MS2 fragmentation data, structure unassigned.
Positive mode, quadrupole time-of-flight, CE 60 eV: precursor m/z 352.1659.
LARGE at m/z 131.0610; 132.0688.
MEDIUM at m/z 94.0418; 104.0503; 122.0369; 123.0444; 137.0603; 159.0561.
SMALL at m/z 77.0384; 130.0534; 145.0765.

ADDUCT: [M+H]+
FORMULA: C20H21N3O3
SMILES: COc1cc(CN(C(=O)Cc2c[nH]c3ncccc23)C2CC2)ccc1O
